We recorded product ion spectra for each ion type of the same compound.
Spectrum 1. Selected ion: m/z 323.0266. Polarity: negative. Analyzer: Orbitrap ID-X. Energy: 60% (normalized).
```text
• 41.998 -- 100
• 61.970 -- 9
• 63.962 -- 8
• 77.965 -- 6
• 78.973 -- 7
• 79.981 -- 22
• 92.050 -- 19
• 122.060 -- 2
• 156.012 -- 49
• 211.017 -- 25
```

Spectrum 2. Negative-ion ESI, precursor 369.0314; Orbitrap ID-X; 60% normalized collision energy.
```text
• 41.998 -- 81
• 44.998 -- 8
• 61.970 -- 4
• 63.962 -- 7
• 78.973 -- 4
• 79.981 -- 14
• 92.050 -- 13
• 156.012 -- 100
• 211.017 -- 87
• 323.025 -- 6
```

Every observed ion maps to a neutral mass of 324.0339 from 323.0266 as [M-H]-, 324.0332 from 369.0314 as [M+HCOO]-.
formula: C14H13ClN2O3S
fragments: from the [M+HCOO]- precursor, 156.012 C6H6NO2S-; 92.050 C6H6N-; 79.981 H2NO2S-; 63.962 O2S-; 41.998 CNO-
smiles: C(=O)(NCc1ccc(S(N)(=O)=O)cc1)c1ccccc1Cl
